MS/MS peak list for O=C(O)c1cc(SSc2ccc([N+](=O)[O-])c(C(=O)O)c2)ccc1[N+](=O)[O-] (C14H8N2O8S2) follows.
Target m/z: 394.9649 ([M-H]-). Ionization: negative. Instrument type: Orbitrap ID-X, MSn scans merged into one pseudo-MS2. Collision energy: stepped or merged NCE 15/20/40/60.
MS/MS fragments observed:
- weak: 169.992
- medium: 45.993, 63.024, 108.004, 122.991, 152.989, 154.963, 175.009, 213.991, 229.986, 259.984, 260.991, 275.012, 276.986, 394.964
- strong: 108.022, 123.999, 138.020, 153.997, 306.984
